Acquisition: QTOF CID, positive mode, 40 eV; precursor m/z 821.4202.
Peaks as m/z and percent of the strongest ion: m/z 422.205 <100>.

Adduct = [2M+Na]+
Formula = C22H29N3O4
Fragments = 422.205 C22H29N3NaO4+
